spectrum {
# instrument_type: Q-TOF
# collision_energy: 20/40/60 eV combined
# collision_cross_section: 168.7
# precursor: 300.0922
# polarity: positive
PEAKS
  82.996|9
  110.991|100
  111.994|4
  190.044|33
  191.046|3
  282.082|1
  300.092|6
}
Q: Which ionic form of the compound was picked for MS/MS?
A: [M+H]+
Q: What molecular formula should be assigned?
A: C14H13N5OS
Q: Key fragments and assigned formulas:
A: 190.044 C9H8N3S+, 110.991 C5H3OS+, 82.996 C4H3S+
Q: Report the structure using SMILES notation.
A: c1cc(-n2nc(C)cc2NC(=O)c2ccsc2)nnc1C
